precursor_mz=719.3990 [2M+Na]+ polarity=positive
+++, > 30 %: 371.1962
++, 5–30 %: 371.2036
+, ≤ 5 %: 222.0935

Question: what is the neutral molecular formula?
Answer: C19H28N2O4
Question: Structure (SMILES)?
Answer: CCC(OC)C(=O)NC1(C(=O)OC)CCCN(Cc2ccccc2)C1
Question: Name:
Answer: methyl 1-benzyl-3-(2-methoxybutanamido)piperidine-3-carboxylate
Question: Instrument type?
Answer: Bruker timsTOF Pro 2
Question: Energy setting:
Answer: 60 eV
Question: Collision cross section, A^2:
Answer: 273.6
